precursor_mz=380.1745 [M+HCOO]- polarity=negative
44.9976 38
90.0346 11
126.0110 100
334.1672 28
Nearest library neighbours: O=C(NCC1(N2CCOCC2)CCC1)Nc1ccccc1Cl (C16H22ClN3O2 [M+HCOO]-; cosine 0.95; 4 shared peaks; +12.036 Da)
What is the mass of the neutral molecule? 335.1764
Formulas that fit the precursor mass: C17H26N3O2P (+0.1 ppm), C18H26ClN3O (-0.4 ppm), C11H23ClFN9 (+4.2 ppm); 12 CHNOPSFCl formulas within 5 ppm
What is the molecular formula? C18H26ClN3O
Determine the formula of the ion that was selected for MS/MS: C19H27ClN3O3-
Molecular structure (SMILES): O=C(NCC1CCN(C2CCCC2)CC1)Nc1ccccc1Cl
Instrument: Orbitrap ID-X, MSn scans merged into one pseudo-MS2
CE: NCE 15/20/40/60 merged
